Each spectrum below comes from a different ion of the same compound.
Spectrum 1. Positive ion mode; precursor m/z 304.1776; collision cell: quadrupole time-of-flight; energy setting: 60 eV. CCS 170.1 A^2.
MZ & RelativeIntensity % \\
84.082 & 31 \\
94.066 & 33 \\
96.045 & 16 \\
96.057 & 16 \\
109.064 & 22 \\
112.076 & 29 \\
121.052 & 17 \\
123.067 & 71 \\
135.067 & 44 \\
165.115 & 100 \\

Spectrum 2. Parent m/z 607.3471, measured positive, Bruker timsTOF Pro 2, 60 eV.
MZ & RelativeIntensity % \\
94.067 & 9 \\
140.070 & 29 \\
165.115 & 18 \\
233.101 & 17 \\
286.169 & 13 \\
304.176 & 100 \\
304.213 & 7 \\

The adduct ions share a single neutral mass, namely 303.1703 from 304.1776 as [M+H]+; 303.1699 from 607.3471 as [2M+H]+.
Question: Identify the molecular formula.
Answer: C15H21N5O2
Question: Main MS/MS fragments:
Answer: from the [M+H]+ precursor, 165.115 C8H13N4+, 135.067 C6H7N4+, 123.067 C5H7N4+, 94.066 C6H8N+, 84.082 C5H10N+
Question: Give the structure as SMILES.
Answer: CN1CCC(C(=O)Nc2cncnc2N2CCCC2)CC1=O
